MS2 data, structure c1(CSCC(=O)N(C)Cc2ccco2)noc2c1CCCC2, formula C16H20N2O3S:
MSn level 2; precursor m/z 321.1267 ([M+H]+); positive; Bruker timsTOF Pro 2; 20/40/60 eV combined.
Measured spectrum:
>30% at m/z 81.0344 [C5H5O+].
5-30% at m/z 182.0640 [C9H12NOS+] / 210.0590 [C10H12NO2S+] / 321.1276 [C16H21N2O3S+].
Ion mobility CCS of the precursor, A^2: 174.6
